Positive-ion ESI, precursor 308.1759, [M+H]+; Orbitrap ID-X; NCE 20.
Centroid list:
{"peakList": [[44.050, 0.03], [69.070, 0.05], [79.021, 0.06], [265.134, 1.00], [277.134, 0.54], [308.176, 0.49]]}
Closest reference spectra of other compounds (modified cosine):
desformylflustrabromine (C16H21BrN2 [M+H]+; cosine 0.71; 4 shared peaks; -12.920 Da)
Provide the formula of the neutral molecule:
C19H21N3O
For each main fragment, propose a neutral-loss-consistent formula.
277.134 C18H17N2O+; 265.134 C17H17N2O+; 69.070 C5H9+
From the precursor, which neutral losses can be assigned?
CH5N (methylamine) to 277.134
functional_groups:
aldehyde, tertiary amine, benzene ring, imidazole
What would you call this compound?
Alcaftadine
Q: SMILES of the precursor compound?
c12ccccc1C(=C1CCN(C)CC1)c1ncc(C=O)n1CC2
